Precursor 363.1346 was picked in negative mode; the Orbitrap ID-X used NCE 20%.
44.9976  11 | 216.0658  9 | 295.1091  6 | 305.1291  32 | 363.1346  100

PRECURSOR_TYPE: [M-H]-. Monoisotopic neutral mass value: 364.1423. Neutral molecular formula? C21H20N2O4. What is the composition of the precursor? C21H19N2O4-. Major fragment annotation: 305.1291 C19H17N2O2-; 295.1091 C17H15N2O3-. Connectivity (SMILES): Cc1ccc(OCC(=O)Nc2ccc(NC(=O)c3ccco3)c(C)c2)cc1.
